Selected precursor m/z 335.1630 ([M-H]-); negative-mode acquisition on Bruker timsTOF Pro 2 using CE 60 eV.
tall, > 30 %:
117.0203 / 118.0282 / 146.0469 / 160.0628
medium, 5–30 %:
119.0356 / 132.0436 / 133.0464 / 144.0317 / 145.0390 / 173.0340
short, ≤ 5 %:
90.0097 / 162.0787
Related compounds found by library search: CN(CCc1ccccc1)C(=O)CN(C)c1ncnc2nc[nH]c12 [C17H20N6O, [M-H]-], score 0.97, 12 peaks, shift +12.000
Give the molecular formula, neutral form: C18H20N6O
Q: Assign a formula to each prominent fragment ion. 160.0628 C7H6N5-, 146.0469 C6H4N5-, 144.0317 C6H2N5-, 119.0356 C5H3N4-, 117.0203 C5HN4-
Substructures: amide; benzene ring; imidazole; pyrimidine
Proposed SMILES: O=C(CN(C)c1ncnc2nc[nH]c12)N(C)C1Cc2ccccc2C1
